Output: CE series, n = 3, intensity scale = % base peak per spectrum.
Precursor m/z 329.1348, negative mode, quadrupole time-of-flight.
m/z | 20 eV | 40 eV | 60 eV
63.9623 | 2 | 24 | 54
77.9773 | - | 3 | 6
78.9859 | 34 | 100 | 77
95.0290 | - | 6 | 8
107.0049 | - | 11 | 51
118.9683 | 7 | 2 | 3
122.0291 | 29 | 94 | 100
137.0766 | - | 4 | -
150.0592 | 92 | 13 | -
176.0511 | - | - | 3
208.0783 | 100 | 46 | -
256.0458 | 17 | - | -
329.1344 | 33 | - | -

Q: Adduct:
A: [M-H]-
Q: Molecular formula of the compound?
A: C15H23FN2O3S
Q: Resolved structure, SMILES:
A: CCN(CC)S(=O)(=O)CC(=O)NC(C)(C)c1cccc(F)c1
